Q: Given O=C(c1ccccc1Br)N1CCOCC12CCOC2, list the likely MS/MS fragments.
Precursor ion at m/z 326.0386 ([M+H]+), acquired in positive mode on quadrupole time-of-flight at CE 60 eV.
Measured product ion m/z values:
s, over 30%: 154.9494 / 182.9444 | m, 5 to 30%: 75.0228 / 76.0306 | w, up to 5%: 83.0491 / 102.0339
CCS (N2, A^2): 156.6
